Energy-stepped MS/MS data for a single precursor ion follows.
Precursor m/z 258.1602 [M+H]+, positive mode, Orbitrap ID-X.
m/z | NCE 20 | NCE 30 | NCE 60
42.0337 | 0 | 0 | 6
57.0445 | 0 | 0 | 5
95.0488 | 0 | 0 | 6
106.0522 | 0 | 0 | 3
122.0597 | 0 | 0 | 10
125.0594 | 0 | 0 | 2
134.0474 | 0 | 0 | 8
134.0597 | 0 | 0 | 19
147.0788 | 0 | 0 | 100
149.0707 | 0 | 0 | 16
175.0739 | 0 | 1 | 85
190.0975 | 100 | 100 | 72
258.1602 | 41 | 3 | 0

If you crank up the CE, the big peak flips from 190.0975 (C10H12N3O+) to 147.0788 (C8H9N3+).
{"formula": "C15H19N3O", "smiles": "n1(C2CCCC2)nc(C)nc1-c1ccc(OC)cc1"}
